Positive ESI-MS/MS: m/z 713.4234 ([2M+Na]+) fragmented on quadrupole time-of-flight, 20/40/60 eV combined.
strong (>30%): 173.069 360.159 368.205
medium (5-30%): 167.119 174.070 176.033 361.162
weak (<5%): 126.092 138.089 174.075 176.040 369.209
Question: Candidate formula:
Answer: C18H27N5O2
Question: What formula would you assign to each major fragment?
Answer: 368.205 C18H27N5NaO2+; 173.069 C8H10N2NaO+; 167.119 C9H15N2O+
Question: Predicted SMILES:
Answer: CCn1cc(C2OCCCC2NCc2ccc(C(=O)N(C)C)[nH]2)cn1
